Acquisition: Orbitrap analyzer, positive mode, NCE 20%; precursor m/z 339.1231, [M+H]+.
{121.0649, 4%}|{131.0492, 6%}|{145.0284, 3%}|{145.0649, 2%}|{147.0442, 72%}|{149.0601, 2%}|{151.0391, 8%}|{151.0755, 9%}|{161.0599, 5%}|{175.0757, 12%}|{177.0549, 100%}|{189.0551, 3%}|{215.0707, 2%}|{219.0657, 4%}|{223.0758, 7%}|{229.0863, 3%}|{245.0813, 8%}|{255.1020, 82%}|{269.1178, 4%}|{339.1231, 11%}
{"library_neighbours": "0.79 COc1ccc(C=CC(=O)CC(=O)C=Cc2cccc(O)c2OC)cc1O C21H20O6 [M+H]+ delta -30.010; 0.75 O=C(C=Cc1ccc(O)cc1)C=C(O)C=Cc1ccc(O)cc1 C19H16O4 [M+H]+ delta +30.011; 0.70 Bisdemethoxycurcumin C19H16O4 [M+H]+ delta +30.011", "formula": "C20H18O5", "precursor_ion": "C20H19O5+", "fragments": "245.0813 C14H13O4+; 219.0657 C12H11O4+; 177.0549 C10H9O3+; 175.0757 C11H11O2+; 161.0599 C10H9O2+; 151.0755 C9H11O2+; 147.0442 C9H7O2+; 131.0492 C9H7O+", "diagnostic_ions": "177.0549 = feruloyl acylium, 147.0442 = coumaroyl acylium", "class": "Diarylheptanoids / Linear diarylheptanoids", "np_class": "Shikimates and Phenylpropanoids; Diarylheptanoids; Linear diarylheptanoids", "groups": "ketone, phenol, methoxy, benzene ring", "smiles": "Oc1ccc(C=CC(=O)CC(=O)C=Cc2ccc(O)cc2)cc1OC", "name": "Demethoxycurcumin", "main_family": "Zingiberaceae"}
